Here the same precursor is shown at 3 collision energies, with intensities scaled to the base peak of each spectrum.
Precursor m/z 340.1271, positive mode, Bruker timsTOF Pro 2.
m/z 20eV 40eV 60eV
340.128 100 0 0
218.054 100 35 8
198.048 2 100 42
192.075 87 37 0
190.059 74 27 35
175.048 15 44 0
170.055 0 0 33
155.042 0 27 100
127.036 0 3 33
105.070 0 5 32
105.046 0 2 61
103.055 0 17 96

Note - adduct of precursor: [M+H]+. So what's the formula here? C16H16F3N3O2. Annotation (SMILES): c1ccccc1CC(O)C(=O)N1CCc2[nH]nc(C(F)(F)F)c2C1. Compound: (2S)-2-hydroxy-3-phenyl-1-[3-(trifluoromethyl)-1H,4H,5H,6H,7H-pyrazolo[4,3-c]pyridin-5-yl]propan-1-one.
